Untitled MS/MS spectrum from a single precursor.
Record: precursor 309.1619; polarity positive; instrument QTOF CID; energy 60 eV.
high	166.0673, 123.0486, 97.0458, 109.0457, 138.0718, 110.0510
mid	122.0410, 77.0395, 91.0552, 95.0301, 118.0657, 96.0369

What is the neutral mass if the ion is [M+H]+? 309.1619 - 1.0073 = 308.1546 Da.
A 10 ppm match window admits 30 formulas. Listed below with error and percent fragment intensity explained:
C9H21FN8OS +1.0 ppm, 68%
C16H21FN2O3 +3.3 ppm, 93%
C14H18F2N6 -4.8 ppm, 70%
Discriminating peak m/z 166.0673: C16H21FN2O3 explains as C9H9FNO+; C14H18F2N6 has no candidate.
With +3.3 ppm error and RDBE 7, C16H21FN2O3 fits the fragments better than the alternatives.
Identify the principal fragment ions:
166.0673 C9H9FNO+, loss of C7H13NO2
138.0718 C8H9FN+, loss of C8H13NO3
123.0486 C7H6FN+, loss of C9H16NO3
122.0410 C7H5FN+, loss of C9H17NO3
118.0657 C8H8N+, loss of C8H14FNO3
109.0457 C7H6F+, loss of C9H16N2O3; fluorobenzyl
97.0458 C6H6F+, loss of C10H16N2O3
96.0369 C6H5F+, loss of C10H17N2O3
95.0301 C6H4F+, loss of C10H18N2O3
Portions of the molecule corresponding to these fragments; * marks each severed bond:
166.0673 *C(=O)c1ccc(N(C)C)cc1F
138.0718 *c1ccc(N(C)C)cc1F
118.0657 *c1ccc(N(C)C)cc1*
97.0458 *c1ccc(*)c(F)c1
What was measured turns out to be CCN1CC(COC(=O)c2ccc(N(C)C)cc2F)CC1=O, i.e. C16H21FN2O3.
